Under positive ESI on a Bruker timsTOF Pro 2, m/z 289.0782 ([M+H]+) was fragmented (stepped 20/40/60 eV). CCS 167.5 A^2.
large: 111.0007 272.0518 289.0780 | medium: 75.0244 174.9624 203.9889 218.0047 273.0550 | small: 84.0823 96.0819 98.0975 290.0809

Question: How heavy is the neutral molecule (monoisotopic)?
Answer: 288.0699
Question: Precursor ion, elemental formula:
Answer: C12H18ClN2O2S+
Question: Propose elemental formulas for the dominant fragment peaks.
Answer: 272.0518 C12H15ClNO2S+; 218.0047 C8H9ClNO2S+; 111.0007 C4H3N2S+
Question: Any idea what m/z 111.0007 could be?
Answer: C4H3N2S+
Question: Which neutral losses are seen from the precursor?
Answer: H3N (ammonia) to 272.0518
Question: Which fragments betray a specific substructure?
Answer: 84.0823 = tetrahydropyridinium (piperidine type)
Question: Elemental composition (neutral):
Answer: C12H17ClN2O2S
Question: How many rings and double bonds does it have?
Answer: 5
Question: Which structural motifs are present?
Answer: primary amine; sulfonamide; benzene ring; piperidine; aryl chloride
Question: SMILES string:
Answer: NCC1CCCCN1S(=O)(=O)c1cccc(Cl)c1
